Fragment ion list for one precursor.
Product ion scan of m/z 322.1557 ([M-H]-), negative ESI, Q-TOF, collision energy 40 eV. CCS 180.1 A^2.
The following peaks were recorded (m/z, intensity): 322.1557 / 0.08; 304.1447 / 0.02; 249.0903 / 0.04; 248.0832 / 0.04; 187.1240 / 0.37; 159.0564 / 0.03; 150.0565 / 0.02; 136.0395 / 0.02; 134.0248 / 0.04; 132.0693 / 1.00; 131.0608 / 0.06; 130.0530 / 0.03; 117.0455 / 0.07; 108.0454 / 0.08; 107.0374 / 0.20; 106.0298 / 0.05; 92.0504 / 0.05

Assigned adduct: [M-H]-. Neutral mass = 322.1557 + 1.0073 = 323.1630 Da.
formula_candidates=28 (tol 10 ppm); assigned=C19H21N3O2; error=-1.2 ppm; rdbe=11
Proposed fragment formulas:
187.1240 C12H15N2-, loss of C7H5NO2
132.0693 C8H8N2-, loss of C11H12NO2
131.0608 C8H7N2-, loss of C11H13NO2
117.0455 C7H5N2-, loss of C12H15NO2
108.0454 C6H6NO-, loss of C13H14N2O
107.0374 C6H5NO-, loss of C13H15N2O
92.0504 C6H6N-, loss of C13H14N2O2
Substructure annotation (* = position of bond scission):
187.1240 *N1CCN(CC2CC2)c2ccccc21
132.0693 *N1CCN(*)c2ccccc21
131.0608 *N1CCN(*)c2ccccc21
108.0454 *c1ccc(C)[nH]c1=O
The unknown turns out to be 3-[4-(cyclopropylmethyl)-1,2,3,4-tetrahydroquinoxaline-1-carbonyl]-6-methyl-1,2-dihydropyridin-2-one; its formula is C19H21N3O2 and its SMILES is Cc1ccc(C(=O)N2CCN(CC3CC3)c3ccccc32)c(=O)[nH]1.
